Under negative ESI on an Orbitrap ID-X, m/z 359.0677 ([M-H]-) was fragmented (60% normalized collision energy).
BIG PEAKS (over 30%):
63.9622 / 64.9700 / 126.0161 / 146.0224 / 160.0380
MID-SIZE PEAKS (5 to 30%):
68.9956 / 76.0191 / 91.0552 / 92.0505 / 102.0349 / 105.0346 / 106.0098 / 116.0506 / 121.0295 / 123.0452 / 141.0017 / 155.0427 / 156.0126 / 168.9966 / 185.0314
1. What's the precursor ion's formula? C15H14F3N2O3S-
2. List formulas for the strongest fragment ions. 160.0380 C7H5F3N-; 156.0126 C6H6NO2S-; 146.0224 C6H3F3N-; 126.0161 C6H2F2N-; 91.0552 C7H7-; 68.9956 CF3-; 64.9700 HO2S-; 63.9622 O2S-
3. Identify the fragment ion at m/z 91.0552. C7H7-
4. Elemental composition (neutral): C15H15F3N2O3S
5. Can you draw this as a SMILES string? COCc1ccccc1S(=O)(=O)NCc1cccc(C(F)(F)F)n1
